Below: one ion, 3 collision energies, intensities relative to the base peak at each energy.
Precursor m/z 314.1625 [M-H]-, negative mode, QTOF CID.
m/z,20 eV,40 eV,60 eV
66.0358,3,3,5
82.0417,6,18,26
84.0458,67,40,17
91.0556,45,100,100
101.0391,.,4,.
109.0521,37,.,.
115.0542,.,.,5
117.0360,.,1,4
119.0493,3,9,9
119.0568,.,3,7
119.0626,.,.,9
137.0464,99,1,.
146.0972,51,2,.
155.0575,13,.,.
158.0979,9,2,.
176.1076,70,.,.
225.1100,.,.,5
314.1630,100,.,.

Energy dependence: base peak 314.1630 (C16H20N5O2-) at low CE -> 91.0556 (C7H7-) at high CE.
Q: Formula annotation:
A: C16H21N5O2
Q: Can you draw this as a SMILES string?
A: Cn1ncnc1CNC(=O)N1CCOC(Cc2ccccc2)C1
